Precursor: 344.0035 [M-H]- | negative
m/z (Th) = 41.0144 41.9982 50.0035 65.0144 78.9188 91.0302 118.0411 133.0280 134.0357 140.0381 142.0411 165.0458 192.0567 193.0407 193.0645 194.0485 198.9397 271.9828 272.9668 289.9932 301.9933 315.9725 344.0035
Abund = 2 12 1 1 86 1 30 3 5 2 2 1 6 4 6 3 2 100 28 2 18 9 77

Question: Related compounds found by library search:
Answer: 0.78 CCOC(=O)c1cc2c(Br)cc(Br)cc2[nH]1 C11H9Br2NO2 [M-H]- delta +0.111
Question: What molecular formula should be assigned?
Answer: C15H12BrN3O2
Question: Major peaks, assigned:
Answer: 271.9828 C12H7BrN3-; 118.0411 C6H4N3-; 78.9188 Br-
Question: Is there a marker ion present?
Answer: 78.9188 = bromide, 41.9982 = cyanate
Question: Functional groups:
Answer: amide; lactam; benzene ring; pyridine; aryl bromide
Question: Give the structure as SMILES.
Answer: O=C1CCN(C(=O)c2ccc(Br)cc2)c2cnccc2N1
Question: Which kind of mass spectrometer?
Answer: Orbitrap ID-X, MSn scans merged into one pseudo-MS2
Question: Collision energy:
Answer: merged NCE 20/40/45/60
